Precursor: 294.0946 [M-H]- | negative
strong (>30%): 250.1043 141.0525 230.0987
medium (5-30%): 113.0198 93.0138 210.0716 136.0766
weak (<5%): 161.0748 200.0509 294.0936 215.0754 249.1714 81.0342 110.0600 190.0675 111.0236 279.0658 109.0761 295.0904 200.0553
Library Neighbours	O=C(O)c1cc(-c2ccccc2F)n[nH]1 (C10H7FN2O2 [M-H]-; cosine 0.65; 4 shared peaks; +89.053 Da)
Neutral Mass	295.1020
Formula	C15H15F2NO3
Rdbe	8
Smiles	CC(c1cc(F)ccc1F)N(C)Cc1ccc(C(=O)O)o1
Instrument	Bruker timsTOF Pro 2
Collision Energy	stepped 20/40/60 eV
Ccs	194.4
